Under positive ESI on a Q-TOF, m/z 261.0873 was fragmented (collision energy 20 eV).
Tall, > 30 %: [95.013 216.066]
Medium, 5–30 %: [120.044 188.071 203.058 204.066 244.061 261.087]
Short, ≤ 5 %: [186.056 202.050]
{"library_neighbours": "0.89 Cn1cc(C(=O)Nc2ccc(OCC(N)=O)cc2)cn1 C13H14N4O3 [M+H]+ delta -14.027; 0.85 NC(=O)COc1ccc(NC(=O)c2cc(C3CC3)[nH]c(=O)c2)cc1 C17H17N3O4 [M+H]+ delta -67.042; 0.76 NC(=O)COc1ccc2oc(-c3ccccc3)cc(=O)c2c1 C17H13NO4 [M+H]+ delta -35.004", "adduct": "[M+H]+", "formula": "C13H12N2O4", "fragments": "244.061 C13H10NO4+; 216.066 C12H10NO3+; 204.066 C11H10NO3+; 203.058 C11H9NO3+; 95.013 C5H3O2+", "groups": "amide, benzene ring, furan", "smiles": "c1cc(C(=O)Nc2ccc(OCC(N)=O)cc2)co1"}
